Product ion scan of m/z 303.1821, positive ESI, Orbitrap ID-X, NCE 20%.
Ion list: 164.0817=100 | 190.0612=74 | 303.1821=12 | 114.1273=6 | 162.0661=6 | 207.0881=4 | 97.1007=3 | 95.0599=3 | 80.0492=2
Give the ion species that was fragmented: [M+H]+. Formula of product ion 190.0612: C9H8N3O2+. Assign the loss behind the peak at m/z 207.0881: C7H12. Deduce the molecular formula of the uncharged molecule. C16H22N4O2. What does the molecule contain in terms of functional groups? amide. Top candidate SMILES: Cc1nc(Cn2cccc2C(=O)NC2CCCCCC2)no1. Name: N-cycloheptyl-1-[(5-methyl-1,2,4-oxadiazol-3-yl)methyl]-1H-pyrrole-2-carboxamide.
